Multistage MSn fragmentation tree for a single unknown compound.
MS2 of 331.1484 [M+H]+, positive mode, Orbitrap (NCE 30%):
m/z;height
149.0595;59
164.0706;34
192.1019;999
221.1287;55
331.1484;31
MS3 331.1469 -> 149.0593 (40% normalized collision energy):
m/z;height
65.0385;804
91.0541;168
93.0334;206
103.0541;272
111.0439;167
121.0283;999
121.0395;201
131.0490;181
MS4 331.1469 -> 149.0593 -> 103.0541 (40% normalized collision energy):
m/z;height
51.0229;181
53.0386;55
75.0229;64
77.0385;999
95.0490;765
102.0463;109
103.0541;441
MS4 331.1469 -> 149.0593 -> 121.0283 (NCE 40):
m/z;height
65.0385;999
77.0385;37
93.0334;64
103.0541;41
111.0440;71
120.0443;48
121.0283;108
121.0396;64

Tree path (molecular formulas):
C18H23N2O2S+ -(C9H14N2S)-> C9H9O2+ -(CH2O2)-> C8H7+
C18H23N2O2S+ -(C9H14N2S)-> C9H9O2+ -(C2H4)-> C7H5O2+
Empirical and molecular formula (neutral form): C18H22N2O2S
Proposed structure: C(=O)(NCCN1CCc2sccc2C1)c1ccccc1OCC
